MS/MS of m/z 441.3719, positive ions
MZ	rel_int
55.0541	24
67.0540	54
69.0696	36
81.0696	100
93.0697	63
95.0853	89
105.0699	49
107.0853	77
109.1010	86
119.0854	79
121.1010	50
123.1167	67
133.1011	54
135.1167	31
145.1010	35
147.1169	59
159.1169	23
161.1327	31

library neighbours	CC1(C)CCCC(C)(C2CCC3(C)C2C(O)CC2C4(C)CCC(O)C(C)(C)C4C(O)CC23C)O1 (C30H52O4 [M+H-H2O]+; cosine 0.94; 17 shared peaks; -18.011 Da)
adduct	[M+H-2H2O]+
formula	C30H52O4
fragments	109.1010 C8H13+, 95.0853 C7H11+, 81.0696 C6H9+
class	Triterpenoids
smiles	CC(C)=CCCC(C)(O)C1CCC2(C)C1C(O)CC1C3(C)CCC(O)C(C)(C)C3C(O)CC12C
name	Protopanaxatriol
main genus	Panax
instrument	Orbitrap ID-X
collision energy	NCE 60%
